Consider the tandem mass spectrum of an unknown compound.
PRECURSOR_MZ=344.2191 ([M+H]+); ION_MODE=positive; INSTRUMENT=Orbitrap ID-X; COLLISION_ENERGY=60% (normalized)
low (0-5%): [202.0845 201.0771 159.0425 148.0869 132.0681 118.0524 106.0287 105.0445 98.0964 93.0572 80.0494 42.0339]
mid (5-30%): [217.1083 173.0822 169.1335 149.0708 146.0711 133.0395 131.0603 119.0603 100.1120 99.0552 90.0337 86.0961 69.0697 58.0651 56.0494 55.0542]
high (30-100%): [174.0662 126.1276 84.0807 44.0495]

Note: [M+H]+ assumed; M = 344.2191 - 1.0073 = 343.2118 Da.
Accurate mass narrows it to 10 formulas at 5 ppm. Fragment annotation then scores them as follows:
C17H25N7O -0.7 ppm, 100%
C14H26FN7O2 -4.0 ppm, 73%
C16H29F4NO2 -4.7 ppm, 74%
With C17H25N7O, the peak at m/z 146.0711 becomes C8H8N3+; with C16H29F4NO2 it stays unassigned.
Since C17H25N7O explains more fragment intensity than any rival, it was chosen (-0.7 ppm, RDBE 9).
Which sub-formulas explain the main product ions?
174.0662 C9H8N3O+, loss of C8H18N4
146.0711 C8H8N3+, loss of C9H18N4O
131.0603 C8H7N2+, loss of C9H19N5O
126.1276 C8H16N+, loss of C9H10N6O
84.0807 C5H10N+, loss of C12H16N6O; tetrahydropyridinium (piperidine type)
58.0651 C3H8N+, loss of C14H18N6O
44.0495 C2H6N+, loss of C15H20N6O
Here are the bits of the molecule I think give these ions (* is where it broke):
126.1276 *CCN1CCC(C)CC1
84.0807 *C1CCN(*)CC1
In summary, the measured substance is Cc1nnnn1-c1cccc(NC(=O)NCCN2CCC(C)CC2)c1, of composition C17H25N7O.
